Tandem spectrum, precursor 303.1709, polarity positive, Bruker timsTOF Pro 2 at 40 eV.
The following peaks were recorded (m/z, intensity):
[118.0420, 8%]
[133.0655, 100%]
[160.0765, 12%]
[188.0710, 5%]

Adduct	[M+H]+
Formula	C17H22N2O3
Name	(1-{[2-(4-methoxyphenyl)-1,3-oxazol-4-yl]methyl}piperidin-4-yl)methanol
Smiles	COc1ccc(-c2nc(CN3CCC(CO)CC3)co2)cc1
